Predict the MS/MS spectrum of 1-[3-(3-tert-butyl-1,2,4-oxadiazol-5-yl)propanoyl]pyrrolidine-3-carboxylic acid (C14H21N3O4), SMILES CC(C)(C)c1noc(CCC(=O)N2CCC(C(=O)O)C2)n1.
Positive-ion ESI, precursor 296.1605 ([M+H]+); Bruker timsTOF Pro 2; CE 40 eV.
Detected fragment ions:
#m/z (Th)	relative abundance
70.0659	8
98.0606	31
110.0605	3
112.0401	2
114.0557	11
116.0713	24
124.0401	5
142.0506	29
142.0867	7
152.0714	10
170.0819	76
198.0768	100
Ion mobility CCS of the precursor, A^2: 172.1
